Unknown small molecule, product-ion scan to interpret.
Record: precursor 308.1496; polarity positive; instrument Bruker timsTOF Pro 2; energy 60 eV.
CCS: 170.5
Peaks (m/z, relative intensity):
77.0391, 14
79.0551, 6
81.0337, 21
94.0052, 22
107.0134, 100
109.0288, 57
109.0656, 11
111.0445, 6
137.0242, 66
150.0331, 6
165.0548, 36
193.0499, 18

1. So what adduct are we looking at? [M+H]+
2. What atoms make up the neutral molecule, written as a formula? C16H21NO5
3. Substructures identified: amide; methoxy; benzene ring; morpholine
4. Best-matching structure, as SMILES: COc1cc(C(=O)N2CC(C)OCC2C)cc2c1OCCO2
